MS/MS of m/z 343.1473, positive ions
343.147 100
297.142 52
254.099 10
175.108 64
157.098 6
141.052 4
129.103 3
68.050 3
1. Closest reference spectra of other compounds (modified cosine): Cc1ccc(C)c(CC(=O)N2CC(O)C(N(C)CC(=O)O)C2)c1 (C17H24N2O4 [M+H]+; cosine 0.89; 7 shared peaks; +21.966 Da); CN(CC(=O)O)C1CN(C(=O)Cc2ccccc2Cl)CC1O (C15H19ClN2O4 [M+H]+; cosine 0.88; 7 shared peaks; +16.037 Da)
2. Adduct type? [M+H]+
3. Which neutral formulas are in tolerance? C12H22N8S2 (-2.5 ppm), C16H20F2N2O4 (+2.7 ppm), C13H27ClN2O4S (+5.9 ppm), C11H19ClN10O (-9.2 ppm); 66 CHNOPSFCl formulas within 10 ppm
4. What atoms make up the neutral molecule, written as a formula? C16H20F2N2O4
5. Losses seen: CH2O2 (formic acid (or H2O + CO)) to 297.142
6. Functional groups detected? carboxylic acid, amide, alcohol, tertiary amine, benzene ring, pyrrolidine, aryl fluoride
7. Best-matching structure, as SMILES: CN(CC(=O)O)C1CN(C(=O)CCc2cc(F)ccc2F)CC1O
8. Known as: 2-{[(4R)-1-[3-(2,5-difluorophenyl)propanoyl]-4-hydroxypyrrolidin-3-yl](methyl)amino}acetic acid
9. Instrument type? Bruker timsTOF Pro 2
10. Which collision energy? 20 eV
11. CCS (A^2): 169.3
